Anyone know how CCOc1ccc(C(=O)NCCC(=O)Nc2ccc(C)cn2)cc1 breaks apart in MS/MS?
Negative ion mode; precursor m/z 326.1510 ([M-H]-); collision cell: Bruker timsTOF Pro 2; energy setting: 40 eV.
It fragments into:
{107.062, 100} <C6H7N2->;{133.040, 3} <C7H5N2O->;{161.071, 20} <C9H9N2O->;{164.071, 7} <C9H10NO2->
